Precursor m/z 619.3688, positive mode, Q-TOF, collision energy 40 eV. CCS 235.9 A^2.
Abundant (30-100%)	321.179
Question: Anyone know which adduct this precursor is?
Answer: [2M+Na]+
Question: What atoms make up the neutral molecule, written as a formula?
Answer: C15H26N2O4
